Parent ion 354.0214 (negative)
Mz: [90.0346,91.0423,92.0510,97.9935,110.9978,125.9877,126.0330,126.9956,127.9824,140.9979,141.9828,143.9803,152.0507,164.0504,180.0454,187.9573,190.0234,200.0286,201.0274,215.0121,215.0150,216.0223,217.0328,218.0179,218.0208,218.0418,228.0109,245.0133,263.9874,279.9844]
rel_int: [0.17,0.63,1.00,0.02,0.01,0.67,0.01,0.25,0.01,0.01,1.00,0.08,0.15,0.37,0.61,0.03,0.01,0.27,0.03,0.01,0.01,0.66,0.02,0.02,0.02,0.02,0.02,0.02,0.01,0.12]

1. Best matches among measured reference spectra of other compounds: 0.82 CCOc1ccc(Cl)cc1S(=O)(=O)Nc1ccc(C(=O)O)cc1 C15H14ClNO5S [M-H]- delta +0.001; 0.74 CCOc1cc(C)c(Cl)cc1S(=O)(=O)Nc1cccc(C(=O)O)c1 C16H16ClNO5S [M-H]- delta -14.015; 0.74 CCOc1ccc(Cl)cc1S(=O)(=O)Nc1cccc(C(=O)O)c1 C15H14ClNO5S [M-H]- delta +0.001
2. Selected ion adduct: [M-H]-
3. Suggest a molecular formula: C15H14ClNO5S
4. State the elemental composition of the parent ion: C15H13ClNO5S-
5. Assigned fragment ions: 126.9956 C6H4ClO-, 92.0510 C6H6N-, 90.0346 C6H4N-
6. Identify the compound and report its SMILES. CCOc1ccc(Cl)cc1S(=O)(=O)Nc1ccccc1C(=O)O
7. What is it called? 2-(5-chloro-2-ethoxybenzenesulfonamido)benzoic acid
8. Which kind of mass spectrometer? Bruker timsTOF Pro 2
9. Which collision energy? 60 eV
10. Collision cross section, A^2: 171.5
